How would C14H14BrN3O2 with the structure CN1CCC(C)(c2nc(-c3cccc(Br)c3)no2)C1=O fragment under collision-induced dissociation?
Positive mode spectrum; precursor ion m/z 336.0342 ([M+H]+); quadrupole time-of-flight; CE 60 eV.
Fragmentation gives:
mz,intensity,formula
112.0764,100,C6H10NO+
84.0811,88,C5H10N+
68.0502,21,C4H6N+
94.0660,5,C6H8N+
70.0627,5,
93.0702,4,
185.0731,4,C11H9N2O+
81.0348,3,C5H5O+
156.9471,2,
131.0521,2,
Ion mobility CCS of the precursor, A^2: 171.3
